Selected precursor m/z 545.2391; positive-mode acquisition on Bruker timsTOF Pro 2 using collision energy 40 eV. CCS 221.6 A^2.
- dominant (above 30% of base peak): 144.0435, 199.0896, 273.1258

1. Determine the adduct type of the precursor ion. [2M+H]+
2. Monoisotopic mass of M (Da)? 272.1161
3. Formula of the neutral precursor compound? C15H16N2O3
4. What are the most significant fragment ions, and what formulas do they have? 144.0435 C9H6NO+
5. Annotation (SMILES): O=C(O)CC1CCCN1C(=O)c1ccc2[nH]ccc2c1
